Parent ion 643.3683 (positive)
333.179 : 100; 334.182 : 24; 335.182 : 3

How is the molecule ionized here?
[2M+Na]+
Which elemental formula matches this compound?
C16H26N2O4
Which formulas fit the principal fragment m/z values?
333.179 C16H26N2NaO4+
Instrument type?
Bruker timsTOF Pro 2
CE:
60 eV
CCS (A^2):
245.1
